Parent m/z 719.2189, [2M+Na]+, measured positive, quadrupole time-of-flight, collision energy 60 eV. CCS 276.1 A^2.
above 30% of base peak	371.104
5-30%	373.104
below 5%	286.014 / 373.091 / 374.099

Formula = C17H20N2O4S
Fragments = 371.104 C17H20N2NaO4S+
Smiles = O=C(CS(=O)(=O)Cc1cc(-c2ccccc2)on1)NC1CCCC1
